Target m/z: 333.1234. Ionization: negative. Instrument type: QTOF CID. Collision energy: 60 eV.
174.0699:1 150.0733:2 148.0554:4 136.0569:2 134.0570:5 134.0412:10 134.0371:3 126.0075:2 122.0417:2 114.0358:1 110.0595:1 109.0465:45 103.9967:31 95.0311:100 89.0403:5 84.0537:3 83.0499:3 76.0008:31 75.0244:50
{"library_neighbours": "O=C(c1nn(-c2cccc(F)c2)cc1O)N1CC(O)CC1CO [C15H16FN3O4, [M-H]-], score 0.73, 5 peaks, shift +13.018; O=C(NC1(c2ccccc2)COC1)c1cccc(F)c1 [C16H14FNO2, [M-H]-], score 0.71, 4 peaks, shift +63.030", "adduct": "[M-H]-", "formula": "C15H18F4N2O2", "smiles": "O=C(NCC(F)(F)F)N(Cc1cccc(F)c1)CC1CCCO1"}
